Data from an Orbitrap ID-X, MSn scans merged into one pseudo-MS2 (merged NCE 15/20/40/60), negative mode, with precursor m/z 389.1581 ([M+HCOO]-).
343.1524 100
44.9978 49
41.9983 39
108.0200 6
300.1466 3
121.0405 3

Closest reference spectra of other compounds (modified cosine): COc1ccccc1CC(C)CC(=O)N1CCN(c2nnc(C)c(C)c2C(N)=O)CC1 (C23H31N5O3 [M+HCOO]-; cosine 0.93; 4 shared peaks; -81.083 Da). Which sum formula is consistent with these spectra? C16H20N6O3. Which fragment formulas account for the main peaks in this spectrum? 343.1524 C16H19N6O3-; 108.0200 C4H2N3O-; 41.9983 CNO-. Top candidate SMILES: NC(=O)c1ccc(C(=O)Nc2cnn(CCN3CCOCC3)c2)nc1.
